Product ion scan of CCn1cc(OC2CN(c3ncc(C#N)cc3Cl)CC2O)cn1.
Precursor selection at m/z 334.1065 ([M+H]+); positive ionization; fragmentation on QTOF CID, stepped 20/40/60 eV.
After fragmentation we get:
85.0405	5
113.0718	22
136.9909	10
141.0455	10
142.0528	12
163.0872	4
166.0175	30
168.0566	9
169.0638	10
177.0217	9
178.0177	26
194.0486	8
196.0280	4
204.0328	66
222.0435	23
334.1068	100
